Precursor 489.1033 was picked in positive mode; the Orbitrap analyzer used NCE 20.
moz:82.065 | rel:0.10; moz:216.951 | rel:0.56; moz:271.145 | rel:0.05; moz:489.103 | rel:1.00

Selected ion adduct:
[M+H]+
Which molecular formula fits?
C23H25IN2O2
What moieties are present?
imide; tertiary amine; benzene ring; piperidine
Proposed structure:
O=C1CCC(c2ccccc2)(C2CCN(Cc3ccc(I)cc3)CC2)C(=O)N1
Which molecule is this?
mAChR-IN-1
